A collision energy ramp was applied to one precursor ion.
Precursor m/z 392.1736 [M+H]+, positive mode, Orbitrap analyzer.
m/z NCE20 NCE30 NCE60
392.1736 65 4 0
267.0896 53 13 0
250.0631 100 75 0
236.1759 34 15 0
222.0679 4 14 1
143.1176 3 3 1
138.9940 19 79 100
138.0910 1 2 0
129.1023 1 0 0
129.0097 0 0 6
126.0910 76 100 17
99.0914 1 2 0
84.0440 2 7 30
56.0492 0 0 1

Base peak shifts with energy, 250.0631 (C13H13ClNO2+) first, then 138.9940 (C7H4ClO+) at the top of the ramp.
1. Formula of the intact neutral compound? C20H26ClN3O3
2. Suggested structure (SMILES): C1CCC(C(=O)NC2CC(=O)N(C(C)C)C2)CN1C(=O)c1ccc(Cl)cc1
